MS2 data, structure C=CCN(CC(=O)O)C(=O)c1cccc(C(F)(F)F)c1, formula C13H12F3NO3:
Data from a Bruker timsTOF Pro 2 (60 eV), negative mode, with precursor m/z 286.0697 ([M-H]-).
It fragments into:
* 89.040|74 "C7H5-"
* 105.014|22 "C7H2F-"
* 112.019|55
* 113.027|160
* 125.039|36
* 140.014|52
* 141.022|1000
* 145.027|147 "C7H4F3-"
* 161.027|44
* 167.037|37
* 182.061|24 "C12H8NO-"
